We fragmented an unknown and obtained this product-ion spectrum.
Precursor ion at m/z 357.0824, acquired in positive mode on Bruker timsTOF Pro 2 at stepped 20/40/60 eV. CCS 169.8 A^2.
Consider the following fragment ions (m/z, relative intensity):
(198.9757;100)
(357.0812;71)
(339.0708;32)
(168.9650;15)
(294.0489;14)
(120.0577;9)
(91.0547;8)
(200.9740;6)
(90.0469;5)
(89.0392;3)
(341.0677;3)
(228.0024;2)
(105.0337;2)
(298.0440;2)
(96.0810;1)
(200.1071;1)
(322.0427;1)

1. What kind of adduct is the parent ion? [M+H]+
2. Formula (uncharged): C15H21BrN2O3
3. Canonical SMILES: COc1ccc(Br)c(CN2CCCC(O)(CC(N)=O)C2)c1
